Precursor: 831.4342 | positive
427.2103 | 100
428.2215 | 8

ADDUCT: [2M+Na]+
NEUTRAL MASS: 404.2212
FORMULA: C24H28N4O2
FRAGMENTS: 427.2103 C24H28N4NaO2+
INSTRUMENT: Bruker timsTOF Pro 2
COLLISION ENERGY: 20 eV
CCS: 279.5
